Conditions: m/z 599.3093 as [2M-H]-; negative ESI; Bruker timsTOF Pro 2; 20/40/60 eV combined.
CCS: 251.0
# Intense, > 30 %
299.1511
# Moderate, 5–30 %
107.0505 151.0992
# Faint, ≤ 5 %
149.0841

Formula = C16H20N4O2
Fragments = 299.1511 C16H19N4O2-; 151.0992 C7H11N4-; 107.0505 C7H7O-
Groups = amide; benzene ring; piperidine
Smiles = N1(C(=O)COc2ccc(C)cc2)CCC(c2nnc[nH]2)CC1
